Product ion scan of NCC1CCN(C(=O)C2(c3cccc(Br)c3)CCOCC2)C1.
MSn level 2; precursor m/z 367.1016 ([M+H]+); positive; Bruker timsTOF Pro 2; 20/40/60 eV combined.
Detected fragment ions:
101.107 2
104.062 5
115.055 5
116.062 9
117.070 2
129.070 13
130.078 26
132.094 3
141.070 3
142.078 16
168.965 24
180.966 6
182.981 9
194.981 6
208.996 10
210.976 2
220.997 5
239.007 48
367.102 100
CCS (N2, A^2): 175.0
